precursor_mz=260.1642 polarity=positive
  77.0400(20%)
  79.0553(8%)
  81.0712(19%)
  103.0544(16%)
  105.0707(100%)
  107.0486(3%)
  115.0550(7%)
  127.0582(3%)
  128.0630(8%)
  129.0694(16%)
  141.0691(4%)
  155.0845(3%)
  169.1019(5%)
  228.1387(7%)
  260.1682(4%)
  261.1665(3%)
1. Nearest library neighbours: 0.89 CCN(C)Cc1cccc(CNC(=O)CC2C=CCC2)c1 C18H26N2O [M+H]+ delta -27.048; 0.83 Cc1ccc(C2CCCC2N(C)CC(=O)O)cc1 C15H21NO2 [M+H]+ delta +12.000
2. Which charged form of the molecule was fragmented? [M+H]+
3. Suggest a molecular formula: C16H21NO2
4. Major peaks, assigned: 105.0707 C8H9+; 103.0544 C8H7+; 81.0712 C6H9+; 79.0553 C6H7+; 77.0400 C6H5+
5. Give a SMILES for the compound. COCc1cccc(CNC(=O)CC2C=CCC2)c1
6. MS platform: Bruker timsTOF Pro 2
7. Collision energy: 20/40/60 eV combined
8. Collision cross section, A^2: 236.2
